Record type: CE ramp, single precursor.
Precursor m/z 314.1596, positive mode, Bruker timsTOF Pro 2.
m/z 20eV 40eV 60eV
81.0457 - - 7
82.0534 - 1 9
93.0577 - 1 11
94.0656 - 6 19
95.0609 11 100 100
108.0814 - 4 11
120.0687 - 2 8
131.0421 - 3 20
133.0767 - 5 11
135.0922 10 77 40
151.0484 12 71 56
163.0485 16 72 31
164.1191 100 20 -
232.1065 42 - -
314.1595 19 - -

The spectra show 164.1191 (C9H14N3+) as the strongest signal at low energy, with 95.0609 (C5H7N2+) taking its place at high energy.
1. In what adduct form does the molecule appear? [M+H]+
2. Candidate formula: C14H18F3N5
3. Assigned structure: Cn1cc(C2CCCN2Cc2nccn2CC(F)(F)F)cn1
